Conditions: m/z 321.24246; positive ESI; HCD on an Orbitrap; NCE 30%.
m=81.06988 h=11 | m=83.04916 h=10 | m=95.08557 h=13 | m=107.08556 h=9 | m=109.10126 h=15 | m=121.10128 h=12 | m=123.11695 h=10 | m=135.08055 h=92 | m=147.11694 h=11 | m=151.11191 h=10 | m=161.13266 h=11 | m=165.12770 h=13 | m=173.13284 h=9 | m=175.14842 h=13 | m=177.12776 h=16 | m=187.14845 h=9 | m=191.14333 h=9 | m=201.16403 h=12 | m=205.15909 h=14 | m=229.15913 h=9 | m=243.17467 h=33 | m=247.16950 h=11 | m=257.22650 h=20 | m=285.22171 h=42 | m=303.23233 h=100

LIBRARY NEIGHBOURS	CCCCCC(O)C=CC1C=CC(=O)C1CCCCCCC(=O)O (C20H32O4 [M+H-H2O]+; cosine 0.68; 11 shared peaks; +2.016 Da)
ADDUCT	[M+H]+
NEUTRAL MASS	320.2351
FORMULA	C20H32O3
PRECURSOR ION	C20H33O3+
CLASS	Diterpenoids
GROUPS	carboxylic acid, ketone
NAME	DITERPENE DERIV 329
SMILES	CC1=CC(=O)CC2C1(C)CCC(C)C2(C)CCC(C)CC(=O)O
MAIN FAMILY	Asteraceae
